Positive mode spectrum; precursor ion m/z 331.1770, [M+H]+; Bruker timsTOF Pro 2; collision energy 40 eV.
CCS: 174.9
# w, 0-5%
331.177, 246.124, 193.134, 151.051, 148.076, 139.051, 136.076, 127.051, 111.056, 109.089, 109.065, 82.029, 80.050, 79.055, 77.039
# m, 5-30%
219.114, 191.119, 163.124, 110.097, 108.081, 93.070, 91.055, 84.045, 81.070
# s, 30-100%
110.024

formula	C17H22N4O3
smiles	Cc1conc1C(=O)N1CC2CCCC2(c2nc(C(C)C)no2)C1
